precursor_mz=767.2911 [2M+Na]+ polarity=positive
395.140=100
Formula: C20H24N2O3S
Instrument: Bruker timsTOF Pro 2
Collision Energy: 20 eV
Ccs: 273.4
